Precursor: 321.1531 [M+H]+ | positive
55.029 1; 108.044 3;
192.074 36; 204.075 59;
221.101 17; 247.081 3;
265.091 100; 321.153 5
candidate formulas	C15H25FO4S (+0.2 ppm), C13H19F3N4O2 (-0.6 ppm), C9H21N8O3P (-5.0 ppm); 18 CHNOPSFCl formulas within 5 ppm
formula	C13H19F3N4O2
precursor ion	C13H20F3N4O2+
fragments	265.091 C9H12F3N4O2+; 221.101 C8H12F3N4+; 204.075 C8H9F3N3+; 192.074 C7H9F3N3+
smiles	FC(F)(F)C1CCc2nnc(CNC(=O)OC(C)(C)C)n2C1
instrument	Orbitrap ID-X
collision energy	merged NCE 20/30/60
